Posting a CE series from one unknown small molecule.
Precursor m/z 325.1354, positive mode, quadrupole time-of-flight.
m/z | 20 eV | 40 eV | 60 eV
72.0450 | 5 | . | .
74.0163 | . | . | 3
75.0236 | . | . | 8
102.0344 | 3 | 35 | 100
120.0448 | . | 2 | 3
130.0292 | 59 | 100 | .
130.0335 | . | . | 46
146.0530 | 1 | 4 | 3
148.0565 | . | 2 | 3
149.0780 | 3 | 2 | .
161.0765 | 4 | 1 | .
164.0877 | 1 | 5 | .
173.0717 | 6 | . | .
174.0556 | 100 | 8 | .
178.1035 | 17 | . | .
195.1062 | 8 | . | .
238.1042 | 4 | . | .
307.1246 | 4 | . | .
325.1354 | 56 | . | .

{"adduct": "[M+H]+", "formula": "C19H17FN2O2", "name": "3-[2-(4-fluoro-3-methylphenyl)morpholine-4-carbonyl]benzonitrile", "smiles": "Cc1cc(C2CN(C(=O)c3cccc(C#N)c3)CCO2)ccc1F"}
